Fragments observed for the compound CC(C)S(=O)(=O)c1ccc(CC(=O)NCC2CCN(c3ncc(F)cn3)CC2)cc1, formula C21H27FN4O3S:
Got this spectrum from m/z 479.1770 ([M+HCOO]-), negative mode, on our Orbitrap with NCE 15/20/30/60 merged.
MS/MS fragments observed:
peakList = [(154.008,100),(433.169,45),(197.063,41),(44.998,39),(179.056,11),(136.050,5),(106.042,5),(63.962,4)]
